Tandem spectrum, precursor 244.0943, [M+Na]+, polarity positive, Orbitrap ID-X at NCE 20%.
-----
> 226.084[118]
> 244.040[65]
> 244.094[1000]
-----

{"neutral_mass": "221.1052", "candidate_formulas": "C10H17F2NS (+0.5 ppm), C12H15NO3 (-0.5 ppm), C7H16ClN5O (+3.4 ppm), C6H16N5O2P (+4.2 ppm)", "formula": "C12H15NO3", "fragments": "226.084 C12H13NNaO2+", "neutral_losses": "H2O (water) to 226.084", "name": "6,6-dimethyl-2-oxo-1,2,5,6,7,8-hexahydroquinoline-3-carboxylic acid", "smiles": "CC1(C)CCc2[nH]c(=O)c(C(=O)O)cc2C1"}
